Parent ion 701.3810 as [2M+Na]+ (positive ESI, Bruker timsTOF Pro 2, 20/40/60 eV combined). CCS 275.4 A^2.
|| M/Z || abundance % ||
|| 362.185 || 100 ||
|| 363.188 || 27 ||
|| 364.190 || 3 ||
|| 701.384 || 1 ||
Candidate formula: C20H25N3O2.
